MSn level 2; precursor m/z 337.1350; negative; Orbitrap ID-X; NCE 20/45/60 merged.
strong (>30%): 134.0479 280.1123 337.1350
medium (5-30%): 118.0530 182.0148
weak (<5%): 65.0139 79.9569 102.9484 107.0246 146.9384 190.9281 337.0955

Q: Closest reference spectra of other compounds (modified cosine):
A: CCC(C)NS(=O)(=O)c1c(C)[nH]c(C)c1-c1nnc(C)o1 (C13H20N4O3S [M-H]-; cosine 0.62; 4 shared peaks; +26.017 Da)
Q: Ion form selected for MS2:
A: [M-H]-
Q: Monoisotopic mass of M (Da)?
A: 338.1413
Q: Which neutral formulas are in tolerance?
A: C11H21F2N6O2P (-2.6 ppm), C15H28ClO4P (+2.7 ppm), C15H22N4O3S (+3.0 ppm), C13H24F5O2P (-3.3 ppm), C13H19FN8S (-4.3 ppm); 27 CHNOPSFCl formulas within 5 ppm
Q: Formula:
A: C15H22N4O3S
Q: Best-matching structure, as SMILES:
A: c1(-c2c(C)[nH]c(C)c2S(=O)(=O)N2CCCC(C)C2)nnc(C)o1
